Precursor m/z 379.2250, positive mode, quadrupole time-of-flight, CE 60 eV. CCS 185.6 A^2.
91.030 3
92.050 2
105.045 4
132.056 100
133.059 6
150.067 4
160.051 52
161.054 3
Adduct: [M+H]+
Candidate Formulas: C18H35FN2OS2 (+0.6 ppm), C13H28ClFN10 (+1.7 ppm), C21H26N6O (+2.4 ppm), C12H29F3N6O4 (-6.6 ppm); 44 CHNOPSFCl formulas within 10 ppm
Formula: C21H26N6O
Fragments: 160.051 C8H6N3O+; 132.056 C7H6N3+; 105.045 C6H5N2+
Groups: amide, tertiary amine, pyridine, imidazole
Smiles: CN(Cc1ccccn1)C1CCCN(C(=O)c2ccnc3c2ncn3C)CC1
